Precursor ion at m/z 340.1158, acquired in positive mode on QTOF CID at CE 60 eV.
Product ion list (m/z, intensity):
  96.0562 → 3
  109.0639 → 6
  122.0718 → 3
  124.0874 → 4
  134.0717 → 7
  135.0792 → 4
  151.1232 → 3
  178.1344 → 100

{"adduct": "[M+H]+", "neutral_mass": "339.1075", "formula": "C15H21N3O2S2", "rdbe": "7", "groups": "aniline nitrogen, sulfonamide, thiophene, pyrazole", "smiles": "Cc1csc(S(=O)(=O)Nc2cc(C3CCCCC3)nn2C)c1"}
